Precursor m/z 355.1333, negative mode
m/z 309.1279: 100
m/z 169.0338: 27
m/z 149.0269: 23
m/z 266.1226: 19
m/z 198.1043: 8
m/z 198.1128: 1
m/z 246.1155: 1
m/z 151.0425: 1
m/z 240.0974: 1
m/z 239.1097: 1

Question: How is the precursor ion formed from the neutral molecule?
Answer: [M+HCOO]-
Question: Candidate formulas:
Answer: C13H16F2N6O (-0.9 ppm), C18H18F4 (+2.0 ppm), C12H20F2N2O5 (+3.4 ppm), C10H17F3N6O2 (-4.6 ppm), C14H25Cl2FN2 (-9.0 ppm); 38 CHNOPSFCl formulas within 10 ppm
Question: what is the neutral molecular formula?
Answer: C13H16F2N6O
Question: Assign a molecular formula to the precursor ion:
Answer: C14H17F2N6O3-
Question: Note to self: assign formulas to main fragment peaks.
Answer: 309.1279 C13H15F2N6O-, 169.0338 C6H3F2N4-, 149.0269 C6H2FN4-
Question: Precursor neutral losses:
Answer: CH2O2 (formic acid from the adduct) to 309.1279
Question: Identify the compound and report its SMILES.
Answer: N1CCN(c2ccc3nnc(C(F)F)n3n2)C(CCC)C1=O
Question: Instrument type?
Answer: Bruker timsTOF Pro 2
Question: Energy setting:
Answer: 20/40/60 eV combined
Question: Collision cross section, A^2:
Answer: 181.1
